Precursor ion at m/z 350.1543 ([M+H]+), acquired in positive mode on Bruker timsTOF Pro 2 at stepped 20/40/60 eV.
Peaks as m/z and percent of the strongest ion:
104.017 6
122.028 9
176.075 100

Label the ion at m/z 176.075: C7H14NO2S+. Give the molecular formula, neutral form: C17H23N3O3S. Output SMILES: c1cccc(CCc2noc(CN3CCS(=O)(=O)CCC3C)n2)c1.
